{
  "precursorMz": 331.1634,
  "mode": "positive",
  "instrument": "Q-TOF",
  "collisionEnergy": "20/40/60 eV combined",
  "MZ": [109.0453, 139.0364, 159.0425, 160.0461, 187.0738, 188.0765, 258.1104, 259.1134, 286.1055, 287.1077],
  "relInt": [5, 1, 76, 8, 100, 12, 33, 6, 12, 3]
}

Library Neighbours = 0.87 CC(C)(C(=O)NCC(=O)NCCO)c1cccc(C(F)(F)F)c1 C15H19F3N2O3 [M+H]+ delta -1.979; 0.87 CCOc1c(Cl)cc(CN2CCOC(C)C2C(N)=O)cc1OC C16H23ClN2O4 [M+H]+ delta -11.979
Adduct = [M+H]+
Candidate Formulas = C16H21F3N2O2 (+1.9 ppm), C10H26N4O6S (-3.6 ppm), C15H26ClF3O2 (-3.7 ppm), C11H24F2N4O3S (+7.3 ppm), C12H17F3N8 (+10.0 ppm); 46 CHNOPSFCl formulas within 10 ppm
Formula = C16H21F3N2O2
Fragments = 286.1055 C14H15F3NO2+; 258.1104 C13H15F3NO+; 187.0738 C10H10F3+; 109.0453 C7H6F+
Smiles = CC(NC(=O)C(C)(C)c1cccc(C(F)(F)F)c1)C(=O)N(C)C
